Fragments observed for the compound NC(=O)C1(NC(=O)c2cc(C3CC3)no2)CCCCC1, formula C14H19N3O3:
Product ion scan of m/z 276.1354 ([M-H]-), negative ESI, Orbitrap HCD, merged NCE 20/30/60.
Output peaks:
{"mz_array": [41.003,41.998,167.081,276.134], "intensity_array": [14,31,100,32]}
